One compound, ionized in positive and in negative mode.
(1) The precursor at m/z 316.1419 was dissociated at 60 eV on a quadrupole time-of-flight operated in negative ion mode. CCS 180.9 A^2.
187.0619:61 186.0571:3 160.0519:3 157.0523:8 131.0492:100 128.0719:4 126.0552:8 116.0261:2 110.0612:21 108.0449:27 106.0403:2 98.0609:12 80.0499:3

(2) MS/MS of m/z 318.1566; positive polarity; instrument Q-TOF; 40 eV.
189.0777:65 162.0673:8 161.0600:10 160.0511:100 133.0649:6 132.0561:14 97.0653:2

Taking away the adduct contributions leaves 317.1492 from 316.1419 as [M-H]-; 317.1493 from 318.1566 as [M+H]+.
Which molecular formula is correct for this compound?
C15H19N5O3
Determine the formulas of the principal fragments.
from the [M+H]+ precursor, 189.0777 C9H9N4O+, 162.0673 C8H8N3O+, 160.0511 C8H6N3O+, 132.0561 C7H6N3+
Identified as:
N-[(4-carbamoyloxan-4-yl)methyl]-3-methyl-2H-pyrazolo[3,4-b]pyridine-5-carboxamide
SMILES:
Cc1[nH]nc2ncc(C(=O)NCC3(C(N)=O)CCOCC3)cc12
